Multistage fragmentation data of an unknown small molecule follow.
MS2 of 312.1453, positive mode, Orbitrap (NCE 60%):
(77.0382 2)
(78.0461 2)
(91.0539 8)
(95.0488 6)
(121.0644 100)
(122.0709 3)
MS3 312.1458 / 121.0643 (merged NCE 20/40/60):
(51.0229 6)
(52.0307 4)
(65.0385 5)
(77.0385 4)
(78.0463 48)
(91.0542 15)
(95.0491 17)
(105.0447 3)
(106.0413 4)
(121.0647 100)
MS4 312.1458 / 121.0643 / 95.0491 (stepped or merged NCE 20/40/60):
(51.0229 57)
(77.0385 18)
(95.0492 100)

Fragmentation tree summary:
C16H18N5O2+, minus C8H9N5O gives C8H9O+, minus C2H2 gives C6H7O+
{"adduct": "[M+H]+", "formula": "C16H17N5O2", "smiles": "COc1ccc(Cc2noc(C3CCc4ncnn4C3)n2)cc1", "name": "3-[(4-methoxyphenyl)methyl]-5-{5H,6H,7H,8H-[1,2,4]triazolo[1,5-a]pyridin-6-yl}-1,2,4-oxadiazole"}
